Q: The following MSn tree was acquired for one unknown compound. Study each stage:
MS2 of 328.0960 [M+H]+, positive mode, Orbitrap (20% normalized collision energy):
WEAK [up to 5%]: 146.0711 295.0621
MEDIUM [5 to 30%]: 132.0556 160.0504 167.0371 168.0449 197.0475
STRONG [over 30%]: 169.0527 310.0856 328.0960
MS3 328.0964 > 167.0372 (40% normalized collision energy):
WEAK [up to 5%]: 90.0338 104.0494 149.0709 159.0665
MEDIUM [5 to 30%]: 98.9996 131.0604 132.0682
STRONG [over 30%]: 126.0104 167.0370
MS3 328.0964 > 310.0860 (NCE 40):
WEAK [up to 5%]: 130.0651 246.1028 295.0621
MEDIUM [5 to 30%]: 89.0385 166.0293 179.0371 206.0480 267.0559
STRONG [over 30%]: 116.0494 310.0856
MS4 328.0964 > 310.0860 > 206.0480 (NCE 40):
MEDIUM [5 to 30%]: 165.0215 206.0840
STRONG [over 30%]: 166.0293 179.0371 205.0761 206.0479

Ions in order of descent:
C16H15ClN5O+ -(C8H7N3O)-> C8H8ClN2+
C16H15ClN5O+ -(H2O)-> C16H13ClN5+
Based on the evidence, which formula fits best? C16H14ClN5O
Please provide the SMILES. CN(C)c1c(Cl)cccc1NC(=O)c1nnc2ccccc2n1
